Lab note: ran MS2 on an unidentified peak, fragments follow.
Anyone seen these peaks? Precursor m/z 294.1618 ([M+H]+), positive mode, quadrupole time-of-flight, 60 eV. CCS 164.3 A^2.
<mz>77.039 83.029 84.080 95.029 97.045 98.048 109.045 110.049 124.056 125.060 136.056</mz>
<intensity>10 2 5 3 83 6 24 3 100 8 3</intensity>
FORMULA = C15H20FN3O2
SMILES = CC(=O)N1CCCN(C(C(N)=O)c2ccc(F)cc2)CC1
